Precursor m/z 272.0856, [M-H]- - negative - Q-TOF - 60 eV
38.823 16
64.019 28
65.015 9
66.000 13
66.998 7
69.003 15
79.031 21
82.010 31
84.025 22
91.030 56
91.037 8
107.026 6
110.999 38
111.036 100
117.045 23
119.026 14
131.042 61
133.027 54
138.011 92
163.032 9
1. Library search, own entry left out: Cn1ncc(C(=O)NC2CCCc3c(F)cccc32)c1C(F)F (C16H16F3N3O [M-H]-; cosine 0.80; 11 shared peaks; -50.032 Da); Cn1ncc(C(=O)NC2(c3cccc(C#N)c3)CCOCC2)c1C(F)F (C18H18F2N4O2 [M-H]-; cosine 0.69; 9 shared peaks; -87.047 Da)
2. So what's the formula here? C11H13F2N3O3
3. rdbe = 6
4. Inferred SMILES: Cn1ncc(C(=O)NCC2(C(=O)O)CC2)c1C(F)F
